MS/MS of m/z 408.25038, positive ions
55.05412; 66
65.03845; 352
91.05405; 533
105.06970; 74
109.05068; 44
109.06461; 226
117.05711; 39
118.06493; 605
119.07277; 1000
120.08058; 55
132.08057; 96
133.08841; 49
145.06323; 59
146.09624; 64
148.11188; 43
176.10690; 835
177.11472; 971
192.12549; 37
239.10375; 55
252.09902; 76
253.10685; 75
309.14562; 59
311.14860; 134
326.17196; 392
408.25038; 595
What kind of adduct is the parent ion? [M+H]+. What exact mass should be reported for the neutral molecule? 407.2434. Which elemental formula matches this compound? C22H29N7O. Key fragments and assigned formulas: 177.11472 C11H15NO+; 176.10690 C11H14NO+; 119.07277 C8H9N+; 118.06493 C8H8N+; 91.05405 C7H7+. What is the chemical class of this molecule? Morpholines. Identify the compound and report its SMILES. c1(Nc2nc(NC3CCCCC3)c3[nH]cnc3n2)ccc(N2CCOCC2)cc1C. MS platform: Orbitrap ID-X, MSn scans merged into one pseudo-MS2. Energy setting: merged NCE 20/40/60.
